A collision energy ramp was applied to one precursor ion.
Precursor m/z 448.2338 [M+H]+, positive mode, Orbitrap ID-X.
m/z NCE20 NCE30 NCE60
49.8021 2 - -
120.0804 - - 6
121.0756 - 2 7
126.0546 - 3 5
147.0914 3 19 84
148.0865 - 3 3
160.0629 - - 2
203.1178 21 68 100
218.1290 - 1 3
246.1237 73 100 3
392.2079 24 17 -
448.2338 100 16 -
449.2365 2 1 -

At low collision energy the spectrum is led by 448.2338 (C25H30N5O3+); at high energy, 203.1178 (C12H15N2O+) takes over.
Fragments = 392.2079 C22H26N5O2+; 246.1237 C13H16N3O2+; 203.1178 C12H15N2O+; 147.0914 C9H11N2+
Formula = C25H29N5O3
Smiles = CCC(=O)N1CCc2cc(N3CC(C(=O)N4CCN(c5ccccn5)CC4)CC3=O)ccc21
Name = 1-(1-PROPANOYL-2,3-DIHYDRO-1H-INDOL-5-YL)-4-[4-(PYRIDIN-2-YL)PIPERAZINE-1-CARBONYL]PYRROLIDIN-2-ONE
